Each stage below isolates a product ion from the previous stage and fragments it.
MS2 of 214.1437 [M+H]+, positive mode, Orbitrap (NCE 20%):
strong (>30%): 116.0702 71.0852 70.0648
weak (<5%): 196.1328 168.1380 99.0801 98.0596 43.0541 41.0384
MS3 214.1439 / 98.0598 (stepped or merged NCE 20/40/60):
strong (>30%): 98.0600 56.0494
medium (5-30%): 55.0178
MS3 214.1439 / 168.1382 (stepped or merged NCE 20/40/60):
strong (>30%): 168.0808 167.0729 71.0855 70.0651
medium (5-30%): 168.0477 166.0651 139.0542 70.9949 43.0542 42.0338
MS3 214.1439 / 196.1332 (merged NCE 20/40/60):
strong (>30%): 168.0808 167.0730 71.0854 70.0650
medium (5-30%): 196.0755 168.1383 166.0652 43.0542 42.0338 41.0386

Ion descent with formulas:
C11H20NO3+, minus C6H12O2 gives C5H8NO+
C11H20NO3+, minus CH2O2 gives C10H18NO+
C11H20NO3+, minus H2O gives C11H18NO2+
Q: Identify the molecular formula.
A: C11H19NO3
Q: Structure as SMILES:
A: CC(C)C(C)C(=O)NC1(C(=O)O)CCC1
